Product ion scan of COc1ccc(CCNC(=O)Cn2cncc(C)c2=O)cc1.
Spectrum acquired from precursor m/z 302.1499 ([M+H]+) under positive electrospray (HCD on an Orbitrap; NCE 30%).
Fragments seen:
111.0550 7
123.0550 7
135.0802 11
141.0657 11
147.0804 2
151.0500 100
164.1070 2
302.1509 3
